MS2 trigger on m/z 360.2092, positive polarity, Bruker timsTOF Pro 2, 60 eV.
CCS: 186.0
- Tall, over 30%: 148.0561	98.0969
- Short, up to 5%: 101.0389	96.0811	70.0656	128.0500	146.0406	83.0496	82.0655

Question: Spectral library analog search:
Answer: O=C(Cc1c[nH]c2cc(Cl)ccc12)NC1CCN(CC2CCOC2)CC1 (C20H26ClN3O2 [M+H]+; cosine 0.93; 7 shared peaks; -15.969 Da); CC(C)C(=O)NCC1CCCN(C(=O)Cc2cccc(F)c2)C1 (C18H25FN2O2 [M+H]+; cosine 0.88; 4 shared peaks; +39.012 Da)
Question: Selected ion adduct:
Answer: [M+H]+
Question: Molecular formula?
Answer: C20H26FN3O2
Question: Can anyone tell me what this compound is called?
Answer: 2-(5-fluoro-1H-indol-3-yl)-N-{1-[(oxolan-3-yl)methyl]piperidin-4-yl}acetamide
Question: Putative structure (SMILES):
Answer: C1(NC(=O)Cc2c[nH]c3ccc(F)cc23)CCN(CC2CCOC2)CC1
